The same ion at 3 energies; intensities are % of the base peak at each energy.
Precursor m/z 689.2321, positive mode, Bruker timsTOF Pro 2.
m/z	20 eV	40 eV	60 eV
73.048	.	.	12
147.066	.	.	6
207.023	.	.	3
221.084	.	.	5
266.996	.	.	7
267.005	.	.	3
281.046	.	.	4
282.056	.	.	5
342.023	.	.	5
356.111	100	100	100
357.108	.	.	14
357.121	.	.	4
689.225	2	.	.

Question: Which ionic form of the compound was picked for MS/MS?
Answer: [2M+Na]+
Question: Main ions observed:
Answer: 356.111 C17H19NNaO6+
Question: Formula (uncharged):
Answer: C17H19NO6
Question: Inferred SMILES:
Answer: c1(OC)ccc2c(CC(=O)NC(C)(C)C(=O)OC)cc(=O)oc2c1
Question: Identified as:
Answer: methyl 2-[2-(7-methoxy-2-oxo-2H-chromen-4-yl)acetamido]-2-methylpropanoate
